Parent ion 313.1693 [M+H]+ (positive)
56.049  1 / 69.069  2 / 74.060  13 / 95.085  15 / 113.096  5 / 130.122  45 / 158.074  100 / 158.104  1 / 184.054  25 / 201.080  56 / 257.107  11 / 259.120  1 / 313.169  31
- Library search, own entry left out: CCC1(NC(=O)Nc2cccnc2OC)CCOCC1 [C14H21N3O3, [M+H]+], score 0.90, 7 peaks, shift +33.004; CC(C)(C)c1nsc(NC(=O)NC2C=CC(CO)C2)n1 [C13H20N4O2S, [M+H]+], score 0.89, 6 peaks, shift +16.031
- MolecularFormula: C14H24N4O2S
- Assign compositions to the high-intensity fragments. 201.080 C7H13N4OS+; 158.074 C6H12N3S+; 130.122 C7H16NO+
- Enter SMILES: CC1(C)CC(NC(=O)Nc2nnc(C(C)(C)C)s2)CCO1
- Instrument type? Orbitrap ID-X
- Collision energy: 20% (normalized)
